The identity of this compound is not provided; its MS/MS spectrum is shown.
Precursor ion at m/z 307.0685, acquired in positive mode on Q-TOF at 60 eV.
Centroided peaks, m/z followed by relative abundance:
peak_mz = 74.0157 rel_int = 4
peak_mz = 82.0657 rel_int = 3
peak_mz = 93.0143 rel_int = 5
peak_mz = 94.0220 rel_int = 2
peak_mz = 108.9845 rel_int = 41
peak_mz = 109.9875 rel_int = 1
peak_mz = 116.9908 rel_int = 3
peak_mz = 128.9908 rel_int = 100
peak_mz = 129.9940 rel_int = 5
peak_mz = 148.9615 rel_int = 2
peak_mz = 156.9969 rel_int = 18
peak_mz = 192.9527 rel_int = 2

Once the [M+H]+ adduct is accounted for, M = 307.0685 - 1.0073 = 306.0612 Da.
formula_candidates=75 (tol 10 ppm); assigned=C12H16ClFN2O2S; error=+2.3 ppm; rdbe=5
Fragments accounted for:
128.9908 C6H3ClF+, loss of C6H14N2O2S
93.0143 C6H2F+, loss of C6H15ClN2O2S
Suggested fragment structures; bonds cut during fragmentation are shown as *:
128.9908 *c1cccc(Cl)c1F
93.0143 *c1cccc(*)c1F
ID: Clc1cccc(S(=O)(=O)N2CCC(NC)CC2)c1F  FORMULA: C12H16ClFN2O2S
